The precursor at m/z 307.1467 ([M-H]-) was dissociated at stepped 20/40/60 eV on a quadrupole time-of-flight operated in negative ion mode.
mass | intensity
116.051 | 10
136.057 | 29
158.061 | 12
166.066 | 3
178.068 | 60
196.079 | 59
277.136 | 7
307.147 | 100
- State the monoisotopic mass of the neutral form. 308.1536
- Candidate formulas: C16H21FN2O3 (+1.2 ppm), C11H25ClN6S (-3.3 ppm), C14H18F2N6 (-6.9 ppm), C24H20 (-8.2 ppm); 27 CHNOPSFCl formulas within 10 ppm
- Neutral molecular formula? C16H21FN2O3
- Fragmentation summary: 196.079 C10H11FNO2-; 178.068 C10H9FNO-; 136.057 C8H7FN-
- Detected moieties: amide; lactam; alcohol; benzene ring; aryl fluoride
- In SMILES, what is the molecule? C1CCCC(CC(=O)NCc2ccc(CO)c(F)c2)NC1=O
- Identity: N-{[3-fluoro-4-(hydroxymethyl)phenyl]methyl}-2-(7-oxoazepan-2-yl)acetamide
